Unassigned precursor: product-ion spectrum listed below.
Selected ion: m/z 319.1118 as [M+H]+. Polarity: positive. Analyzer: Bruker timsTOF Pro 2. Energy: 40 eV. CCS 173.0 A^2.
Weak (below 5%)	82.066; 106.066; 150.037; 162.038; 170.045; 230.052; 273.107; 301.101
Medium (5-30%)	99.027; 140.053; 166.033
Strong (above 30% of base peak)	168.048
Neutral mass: 318.1038. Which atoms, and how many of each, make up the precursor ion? C16H19N2O3S+. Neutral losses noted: H2O (water) to 301.101. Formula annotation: C16H18N2O3S. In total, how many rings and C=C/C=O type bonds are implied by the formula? 9. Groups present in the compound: carboxylic acid; amide; benzene ring; thiazole. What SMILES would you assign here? CC(C)Cc1nc(C(=O)Nc2cccc(CC(=O)O)c2)cs1.
